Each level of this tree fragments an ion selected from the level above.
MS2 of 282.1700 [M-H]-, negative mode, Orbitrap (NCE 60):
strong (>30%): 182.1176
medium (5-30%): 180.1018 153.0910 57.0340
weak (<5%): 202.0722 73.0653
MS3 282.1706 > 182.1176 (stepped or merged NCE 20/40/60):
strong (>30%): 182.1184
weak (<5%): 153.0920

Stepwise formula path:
C15H24NO4- -(C5H8O2)-> C10H16NO2-
Q: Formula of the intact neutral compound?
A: C15H25NO4
Q: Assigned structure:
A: CC(C)(C)OC(=O)N1CC2(CCC(CC(=O)O)CC2)C1
